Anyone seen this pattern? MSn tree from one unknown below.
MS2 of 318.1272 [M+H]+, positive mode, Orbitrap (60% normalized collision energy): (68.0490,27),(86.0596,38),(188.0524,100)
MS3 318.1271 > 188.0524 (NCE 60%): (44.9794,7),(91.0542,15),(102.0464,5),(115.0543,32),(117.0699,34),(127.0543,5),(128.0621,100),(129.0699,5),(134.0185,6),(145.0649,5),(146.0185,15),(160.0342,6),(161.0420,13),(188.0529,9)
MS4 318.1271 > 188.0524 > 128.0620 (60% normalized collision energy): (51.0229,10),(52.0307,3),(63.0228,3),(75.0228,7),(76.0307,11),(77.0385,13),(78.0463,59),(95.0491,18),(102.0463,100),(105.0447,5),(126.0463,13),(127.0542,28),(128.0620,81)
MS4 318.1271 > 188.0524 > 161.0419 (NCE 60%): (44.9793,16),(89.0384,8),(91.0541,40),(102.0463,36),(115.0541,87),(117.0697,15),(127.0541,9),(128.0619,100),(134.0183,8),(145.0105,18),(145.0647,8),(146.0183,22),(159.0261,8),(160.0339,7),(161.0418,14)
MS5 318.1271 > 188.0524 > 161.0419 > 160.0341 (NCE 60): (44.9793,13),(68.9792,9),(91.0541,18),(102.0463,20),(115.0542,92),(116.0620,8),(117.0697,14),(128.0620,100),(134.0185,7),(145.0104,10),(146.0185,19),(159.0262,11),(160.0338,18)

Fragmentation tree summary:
C16H20N3O2S+ -(C5H10N2O2)-> C11H10NS+ -(CHN)-> C10H9S+ -(H)-> C10H8S+
1. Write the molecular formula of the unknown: C16H19N3O2S
2. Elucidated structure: Cc1ncsc1-c1ccc(CNC(=O)C2CC(O)CN2)cc1
